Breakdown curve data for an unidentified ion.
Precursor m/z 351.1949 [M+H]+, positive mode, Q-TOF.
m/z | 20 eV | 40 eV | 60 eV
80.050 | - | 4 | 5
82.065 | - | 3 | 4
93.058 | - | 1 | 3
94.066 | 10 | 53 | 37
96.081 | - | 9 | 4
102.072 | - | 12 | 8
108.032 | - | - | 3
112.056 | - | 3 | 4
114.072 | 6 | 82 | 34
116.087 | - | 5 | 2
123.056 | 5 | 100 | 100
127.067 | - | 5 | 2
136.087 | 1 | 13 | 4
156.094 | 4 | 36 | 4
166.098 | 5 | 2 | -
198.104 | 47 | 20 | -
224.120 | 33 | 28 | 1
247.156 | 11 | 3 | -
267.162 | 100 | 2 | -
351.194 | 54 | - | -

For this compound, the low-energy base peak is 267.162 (C13H20FN4O+) and the high-energy base peak is 123.056 (C6H7N2O+).
Formula	C16H23FN6O2
Smiles	Cc1nc(CN2CC(F)CC2CN(C)C(=O)c2cc(CC)n[nH]2)no1
